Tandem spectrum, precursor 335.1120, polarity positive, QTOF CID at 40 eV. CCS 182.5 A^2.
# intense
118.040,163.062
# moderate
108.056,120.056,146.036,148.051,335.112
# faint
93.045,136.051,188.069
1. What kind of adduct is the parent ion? [M+H]+
2. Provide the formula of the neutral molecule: C16H13F3N4O
3. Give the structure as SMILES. CC(NC(=O)c1ccc2nncn2c1)c1cccc(C(F)(F)F)c1
